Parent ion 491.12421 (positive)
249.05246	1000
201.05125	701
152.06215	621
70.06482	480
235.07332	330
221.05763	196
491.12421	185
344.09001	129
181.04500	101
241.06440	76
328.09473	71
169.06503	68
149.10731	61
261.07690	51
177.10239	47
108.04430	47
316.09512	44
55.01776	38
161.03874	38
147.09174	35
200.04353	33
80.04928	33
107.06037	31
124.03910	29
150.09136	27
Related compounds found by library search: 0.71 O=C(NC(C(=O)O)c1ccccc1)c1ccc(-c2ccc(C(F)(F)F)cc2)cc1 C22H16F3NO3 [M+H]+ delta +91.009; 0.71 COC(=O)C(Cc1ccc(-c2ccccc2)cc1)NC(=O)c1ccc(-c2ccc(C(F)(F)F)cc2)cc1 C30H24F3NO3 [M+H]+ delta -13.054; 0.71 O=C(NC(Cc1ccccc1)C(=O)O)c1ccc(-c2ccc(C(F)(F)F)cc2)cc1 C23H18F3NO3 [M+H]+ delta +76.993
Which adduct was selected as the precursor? [M+H]+
Which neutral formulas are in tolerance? C24H21F3N2O4S (-1.0 ppm), C19H33ClFO5PS2 (-2.1 ppm), C23H19N6O5P (+3.0 ppm), C16H22F4N4O7S (+4.9 ppm); 248 CHNOPSFCl formulas within 5 ppm
What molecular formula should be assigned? C24H21F3N2O4S
Diagnostic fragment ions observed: 70.06482 = pyrrolinium (proline/pyrrolidine immonium)
Note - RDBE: 14
Structural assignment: O=C(Cn1cc(S(=O)(=O)N2CCCC2)ccc1=O)c1ccc(-c2cccc(C(F)(F)F)c2)cc1
Name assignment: TBOPP
MS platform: Orbitrap ID-X, MSn scans merged into one pseudo-MS2
Energy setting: merged NCE 20/30/40/45/60
